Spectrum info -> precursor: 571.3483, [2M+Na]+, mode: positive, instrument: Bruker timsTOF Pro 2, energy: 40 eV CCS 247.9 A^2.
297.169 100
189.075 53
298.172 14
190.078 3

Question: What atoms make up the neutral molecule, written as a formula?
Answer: C15H22N4O
Question: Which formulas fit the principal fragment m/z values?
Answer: 297.169 C15H22N4NaO+; 189.075 C7H10N4NaO+
Question: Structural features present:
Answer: amide
Question: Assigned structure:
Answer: CCn1nc(C)c(C(=O)N2CC3(CCC3)C2C2CC2)n1
